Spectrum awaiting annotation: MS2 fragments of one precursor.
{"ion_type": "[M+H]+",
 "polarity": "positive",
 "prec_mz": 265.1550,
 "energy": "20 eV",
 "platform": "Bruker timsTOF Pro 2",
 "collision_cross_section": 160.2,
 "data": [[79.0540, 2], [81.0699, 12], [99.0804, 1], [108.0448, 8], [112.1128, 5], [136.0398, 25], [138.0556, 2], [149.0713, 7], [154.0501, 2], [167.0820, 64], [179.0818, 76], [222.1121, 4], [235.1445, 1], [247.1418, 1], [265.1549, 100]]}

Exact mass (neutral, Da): 264.1474
Identify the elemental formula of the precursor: C14H21N2O3+
Annotated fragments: 179.0818 C9H11N2O2+; 167.0820 C8H11N2O2+; 136.0398 C7H6NO2+; 108.0448 C6H6NO+; 81.0699 C6H9+
Which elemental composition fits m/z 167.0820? C8H11N2O2+
From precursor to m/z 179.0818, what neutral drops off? C5H10O
Predicted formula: C14H20N2O3
Total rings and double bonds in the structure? 6
Moieties: amide; phenol; pyridine
Structure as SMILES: Cc1cc(O)nc(C(=O)N(C)CCC2CCCO2)c1
